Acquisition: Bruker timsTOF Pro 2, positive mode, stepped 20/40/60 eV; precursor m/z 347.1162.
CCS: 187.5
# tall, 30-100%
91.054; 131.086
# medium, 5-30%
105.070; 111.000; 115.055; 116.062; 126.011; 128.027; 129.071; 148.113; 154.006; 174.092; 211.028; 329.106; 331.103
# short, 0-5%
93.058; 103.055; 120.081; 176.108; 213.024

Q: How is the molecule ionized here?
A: [M+H]+
Q: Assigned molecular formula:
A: C18H19ClN2O3
Q: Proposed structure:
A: O=C(NCC(CCO)c1ccccc1)C(=O)Nc1cccc(Cl)c1
